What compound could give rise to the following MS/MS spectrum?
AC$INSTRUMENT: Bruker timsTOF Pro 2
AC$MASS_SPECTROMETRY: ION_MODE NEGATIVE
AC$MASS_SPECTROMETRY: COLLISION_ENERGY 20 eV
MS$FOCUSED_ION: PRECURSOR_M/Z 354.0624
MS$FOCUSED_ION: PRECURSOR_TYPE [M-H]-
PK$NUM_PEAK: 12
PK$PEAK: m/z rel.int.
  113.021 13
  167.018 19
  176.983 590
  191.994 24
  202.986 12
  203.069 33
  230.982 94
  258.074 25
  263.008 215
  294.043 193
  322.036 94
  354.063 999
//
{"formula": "C16H15F2NO4S", "groups": "ester, methoxy, sulfonamide, benzene ring, aryl fluoride", "smiles": "COC(=O)C(Cc1ccccc1)NS(=O)(=O)c1cc(F)cc(F)c1"}
